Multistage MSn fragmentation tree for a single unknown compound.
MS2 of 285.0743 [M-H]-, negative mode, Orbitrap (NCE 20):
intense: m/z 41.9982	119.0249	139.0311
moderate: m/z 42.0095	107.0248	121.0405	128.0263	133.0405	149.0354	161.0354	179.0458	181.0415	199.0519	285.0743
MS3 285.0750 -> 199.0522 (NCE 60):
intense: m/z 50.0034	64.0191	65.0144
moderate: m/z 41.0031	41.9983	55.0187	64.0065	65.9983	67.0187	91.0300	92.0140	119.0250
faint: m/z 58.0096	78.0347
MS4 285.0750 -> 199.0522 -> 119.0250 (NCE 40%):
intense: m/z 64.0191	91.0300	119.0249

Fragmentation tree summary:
C9H10FN6O4- -(CH2N4O)-> C8H8FN2O3-
Suggest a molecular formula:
C9H11FN6O4
Compound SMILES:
[N-]=[N+]=NC1C(CO)OC(n2cc(F)c(N)nc2=O)C1O
